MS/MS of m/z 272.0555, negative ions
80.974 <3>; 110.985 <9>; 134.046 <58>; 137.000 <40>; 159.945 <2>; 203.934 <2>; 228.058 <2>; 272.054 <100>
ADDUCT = [M-H]-
NEUTRAL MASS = 273.0627
CANDIDATE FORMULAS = C8H12N5O4P (+0.3 ppm), C8H20NO3PS2 (+2.0 ppm), C7H16FN3O3S2 (+3.9 ppm); 13 CHNOPSFCl formulas within 5 ppm
FORMULA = C8H12N5O4P
FRAGMENTS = 110.985 CH4O4P-
CLASS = Organoheterocyclic compounds > Imidazopyrimidines > Purines and purine derivatives
SMILES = n1cnc(N)c2ncn(CCOCP(=O)(O)O)c12
NAME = Adefovir
INSTRUMENT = Orbitrap ID-X
COLLISION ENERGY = NCE 20
